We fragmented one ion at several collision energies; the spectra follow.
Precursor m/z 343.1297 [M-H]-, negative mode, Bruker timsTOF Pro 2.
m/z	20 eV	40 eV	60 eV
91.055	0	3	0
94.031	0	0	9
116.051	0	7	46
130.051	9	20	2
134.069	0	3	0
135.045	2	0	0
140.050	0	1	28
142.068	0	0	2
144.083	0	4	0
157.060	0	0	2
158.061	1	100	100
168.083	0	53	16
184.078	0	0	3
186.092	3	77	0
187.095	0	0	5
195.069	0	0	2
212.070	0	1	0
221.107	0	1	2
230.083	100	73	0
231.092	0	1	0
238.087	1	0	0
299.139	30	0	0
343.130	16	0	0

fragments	299.139 C17H19N2O3-, 186.092 C12H12NO-, 168.083 C12H10N-, 158.061 C10H8NO-, 140.050 C10H6N-, 130.051 C5H8NO3-, 116.051 C8H6N-
formula	C18H20N2O5
name	4-{3-[5-(4-methylphenyl)-1,3-oxazol-2-yl]propanoyl}morpholine-3-carboxylic acid
smiles	Cc1ccc(-c2cnc(CCC(=O)N3CCOCC3C(=O)O)o2)cc1
